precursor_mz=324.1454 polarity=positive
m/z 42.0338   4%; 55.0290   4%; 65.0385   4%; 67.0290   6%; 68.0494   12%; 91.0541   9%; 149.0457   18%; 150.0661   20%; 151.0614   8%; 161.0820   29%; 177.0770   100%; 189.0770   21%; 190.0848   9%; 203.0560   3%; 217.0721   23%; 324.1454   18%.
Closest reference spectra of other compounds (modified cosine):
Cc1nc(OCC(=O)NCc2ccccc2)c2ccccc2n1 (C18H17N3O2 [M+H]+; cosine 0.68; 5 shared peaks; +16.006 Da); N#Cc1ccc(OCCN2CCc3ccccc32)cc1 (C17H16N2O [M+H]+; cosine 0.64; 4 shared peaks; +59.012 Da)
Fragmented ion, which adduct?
[M+H]+
What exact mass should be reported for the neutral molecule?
323.1382
Candidate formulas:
C17H17N5O2 (-0.3 ppm), C14H21ClF3N3 (+1.6 ppm), C11H22ClF4N3O (-1.9 ppm), C12H17F4N5O (+3.7 ppm); 17 CHNOPSFCl formulas within 5 ppm
What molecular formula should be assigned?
C17H17N5O2
What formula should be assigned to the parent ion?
C17H18N5O2+
Note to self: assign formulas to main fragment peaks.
217.0721 C10H9N4O2+; 190.0848 C9H10N4O+; 189.0770 C9H9N4O+; 177.0770 C8H9N4O+; 161.0820 C8H9N4+; 149.0457 C6H5N4O+; 91.0541 C7H7+; 42.0338 C2H4N+
What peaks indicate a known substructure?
91.0541 = benzyl/tropylium
Library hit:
N-benzyl-2-(4-oxo-4,6,7,8-tetrahydro-3H-pyrrolo[2,1-f]purin-3-yl)acetamide
Molecular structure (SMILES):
O=C(Cn1cnc2nc3n(c2c1=O)CCC3)NCc1ccccc1
Instrument:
Orbitrap ID-X, MSn scans merged into one pseudo-MS2
CE:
merged NCE 20/40/60
